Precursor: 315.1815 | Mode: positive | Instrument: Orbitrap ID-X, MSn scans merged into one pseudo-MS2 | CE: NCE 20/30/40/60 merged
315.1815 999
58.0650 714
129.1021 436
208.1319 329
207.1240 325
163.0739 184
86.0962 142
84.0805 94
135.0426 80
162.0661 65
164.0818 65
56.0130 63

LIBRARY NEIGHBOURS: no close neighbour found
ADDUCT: [M+H]+
NEUTRAL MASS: 314.1743
FORMULA: C17H22N4O2
FRAGMENTS: 208.1319 C10H16N4O+, 207.1240 C10H15N4O+, 163.0739 C8H9N3O+, 162.0661 C8H8N3O+, 135.0426 C6H5N3O+, 86.0962 C5H12N+, 84.0805 C5H10N+, 58.0650 C3H8N+
DIAGNOSTIC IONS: 58.0650 = dimethyliminium
SMILES: Cc1ccc(OCc2nc(C#N)c(NCCCN(C)C)o2)cc1
